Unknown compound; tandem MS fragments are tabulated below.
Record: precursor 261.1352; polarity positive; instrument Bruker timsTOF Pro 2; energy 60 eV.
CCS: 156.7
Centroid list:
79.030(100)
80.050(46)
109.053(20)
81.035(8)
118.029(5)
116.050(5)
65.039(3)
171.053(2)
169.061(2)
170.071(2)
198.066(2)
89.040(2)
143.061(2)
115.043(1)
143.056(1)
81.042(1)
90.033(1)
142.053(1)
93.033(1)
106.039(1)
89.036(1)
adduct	[M+H]+
formula	C13H16N4O2
smiles	CN(C)C(CNC(=O)c1cnccn1)c1ccco1
